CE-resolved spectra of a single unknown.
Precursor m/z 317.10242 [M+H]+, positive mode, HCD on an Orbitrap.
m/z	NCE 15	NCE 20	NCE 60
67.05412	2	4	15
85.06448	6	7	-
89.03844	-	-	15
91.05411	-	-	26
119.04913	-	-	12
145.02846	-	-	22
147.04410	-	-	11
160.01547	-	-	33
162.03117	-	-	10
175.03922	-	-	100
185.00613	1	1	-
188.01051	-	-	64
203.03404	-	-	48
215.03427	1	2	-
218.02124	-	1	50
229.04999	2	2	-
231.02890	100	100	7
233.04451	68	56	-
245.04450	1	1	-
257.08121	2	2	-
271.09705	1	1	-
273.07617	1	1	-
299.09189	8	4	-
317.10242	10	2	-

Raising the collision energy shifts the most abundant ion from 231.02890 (C12H7O5+) to 175.03922 (C10H7O3+).
Question: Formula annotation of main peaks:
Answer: 233.04451 C12H9O5+, 231.02890 C12H7O5+, 218.02124 C11H6O5+, 203.03404 C11H7O4+, 188.01051 C10H4O4+, 175.03922 C10H7O3+, 67.05412 C5H7+
Question: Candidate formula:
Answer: C17H16O6
Question: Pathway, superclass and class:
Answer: Shikimates and Phenylpropanoids > Coumarins > Furocoumarins
Question: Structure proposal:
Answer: C=C(C)C(O)COc1c2ccoc2c(OC)c2oc(=O)ccc12
Question: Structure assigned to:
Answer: Apaensin
Question: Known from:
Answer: Angelica dahurica
